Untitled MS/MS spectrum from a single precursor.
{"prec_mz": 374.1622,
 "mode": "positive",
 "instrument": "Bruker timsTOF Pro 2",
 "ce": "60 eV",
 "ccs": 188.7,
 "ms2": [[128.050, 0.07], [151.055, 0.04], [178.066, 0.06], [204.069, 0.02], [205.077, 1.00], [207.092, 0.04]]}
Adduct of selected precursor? [M+H]+
Candidate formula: C21H19N5O2
Identity: 7-[2-(pyridin-3-yl)quinoline-4-carbonyl]-octahydroimidazo[1,5-a]pyrazin-3-one
Proposed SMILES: O=C(c1cc(-c2cccnc2)nc2ccccc12)N1CCN2C(=O)NCC2C1
